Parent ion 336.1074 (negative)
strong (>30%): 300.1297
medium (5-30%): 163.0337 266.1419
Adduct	[M+Cl]-
Formula	C15H19N5S
Fragments	300.1297 C15H18N5S-, 163.0337 C8H7N2S-
Smiles	Cc1ccc(NC(=S)NN(C)c2nc(C)cnc2C)cc1
Instrument	Orbitrap ID-X
Collision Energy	15% (normalized)
